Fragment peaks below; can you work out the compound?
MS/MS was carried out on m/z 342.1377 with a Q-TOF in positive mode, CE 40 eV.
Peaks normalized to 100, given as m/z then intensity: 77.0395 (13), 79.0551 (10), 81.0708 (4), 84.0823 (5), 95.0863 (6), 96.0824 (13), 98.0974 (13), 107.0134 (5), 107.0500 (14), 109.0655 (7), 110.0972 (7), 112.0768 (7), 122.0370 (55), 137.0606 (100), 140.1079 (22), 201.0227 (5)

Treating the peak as [M+H]+ leaves a neutral of 342.1377 - 1.0073 = 341.1304 Da.
Taking C16H23NO5S from the 53 candidates at 10 ppm (+2.1 ppm error, RDBE 6).
Assign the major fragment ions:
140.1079 C8H14NO+, loss of C8H10O4S
137.0606 C8H9O2+, loss of C8H15NO3S
122.0370 C7H6O2+, loss of C9H18NO3S
107.0500 C7H7O+, loss of C9H17NO4S
98.0974 C6H12N+, loss of C10H12O5S
96.0824 C6H10N+, loss of C10H14O5S
77.0395 C6H5+, loss of C10H19NO5S; phenyl
Identity: 7-(3,5-dimethoxybenzenesulfonyl)-2-oxa-7-azaspiro[4.5]decane, C16H23NO5S, structure COc1cc(OC)cc(S(=O)(=O)N2CCCC3(CCOC3)C2)c1.
